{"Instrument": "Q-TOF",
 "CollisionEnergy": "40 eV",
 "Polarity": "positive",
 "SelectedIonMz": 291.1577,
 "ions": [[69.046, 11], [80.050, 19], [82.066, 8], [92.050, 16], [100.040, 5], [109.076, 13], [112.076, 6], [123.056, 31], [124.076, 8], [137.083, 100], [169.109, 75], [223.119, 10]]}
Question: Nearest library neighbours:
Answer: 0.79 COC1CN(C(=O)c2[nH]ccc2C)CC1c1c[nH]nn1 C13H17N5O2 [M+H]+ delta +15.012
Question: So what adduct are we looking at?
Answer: [M+H]+
Question: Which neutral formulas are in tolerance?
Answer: C12H22F4O3 (-0.3 ppm), C13H18N6O2 (+4.5 ppm), C13H26N2OS2 (+6.1 ppm); 22 CHNOPSFCl formulas within 10 ppm
Question: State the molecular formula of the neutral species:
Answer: C13H18N6O2
Question: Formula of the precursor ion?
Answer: C13H19N6O2+
Question: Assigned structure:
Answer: C1C(OC)C(c2c[nH]nn2)CN1C(=O)CCn1cccn1
